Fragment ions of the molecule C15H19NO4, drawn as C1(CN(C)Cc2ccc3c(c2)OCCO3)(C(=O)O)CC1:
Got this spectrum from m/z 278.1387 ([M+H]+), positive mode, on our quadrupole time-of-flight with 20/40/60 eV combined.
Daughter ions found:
mz | abundance
77.039 | 7
105.034 | 4
121.066 | 4
123.045 | 11
149.061 | 100
278.140 | 3
Collision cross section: 164.3
